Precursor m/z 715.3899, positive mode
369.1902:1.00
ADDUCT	[2M+Na]+
FORMULA	C18H26N4O3
INSTRUMENT	Bruker timsTOF Pro 2
COLLISION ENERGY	40 eV
CCS	254.7
